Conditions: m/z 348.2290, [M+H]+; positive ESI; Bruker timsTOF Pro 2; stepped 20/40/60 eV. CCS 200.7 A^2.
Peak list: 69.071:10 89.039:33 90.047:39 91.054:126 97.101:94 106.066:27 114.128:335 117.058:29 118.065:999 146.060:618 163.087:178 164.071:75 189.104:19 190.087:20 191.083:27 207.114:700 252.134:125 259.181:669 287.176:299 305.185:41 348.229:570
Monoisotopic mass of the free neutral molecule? 347.2209. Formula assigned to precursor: C19H30N3O3+. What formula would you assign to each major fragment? 287.176 C17H23N2O2+, 259.181 C16H23N2O+, 207.114 C11H15N2O2+, 163.087 C9H11N2O+, 146.060 C9H8NO+, 118.065 C8H8N+, 114.128 C7H16N+, 91.054 C7H7+. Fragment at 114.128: C7H16N+. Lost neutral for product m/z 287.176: C2H7NO. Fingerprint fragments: 91.054 = benzyl/tropylium. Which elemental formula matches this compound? C19H29N3O3. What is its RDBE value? 7. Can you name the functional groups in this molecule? amide; alcohol; aniline nitrogen; benzene ring. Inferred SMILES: O=C(Cc1ccc(NCC(=O)NC2CCC(C)CC2)cc1)NCCO.
